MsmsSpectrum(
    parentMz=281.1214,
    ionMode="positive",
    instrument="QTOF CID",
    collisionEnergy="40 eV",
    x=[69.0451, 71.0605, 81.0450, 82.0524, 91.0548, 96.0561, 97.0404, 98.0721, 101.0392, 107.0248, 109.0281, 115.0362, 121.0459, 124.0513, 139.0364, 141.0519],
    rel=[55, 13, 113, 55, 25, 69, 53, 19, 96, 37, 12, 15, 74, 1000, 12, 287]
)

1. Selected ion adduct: [M+H]+
2. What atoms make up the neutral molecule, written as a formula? C13H14F2N4O
3. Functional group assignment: urea, benzene ring, pyrazole, aryl fluoride
4. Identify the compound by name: 1-[1-(3,4-difluorophenyl)ethyl]-3-(1-methyl-1H-pyrazol-4-yl)urea
5. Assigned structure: CC(NC(=O)Nc1cnn(C)c1)c1ccc(F)c(F)c1
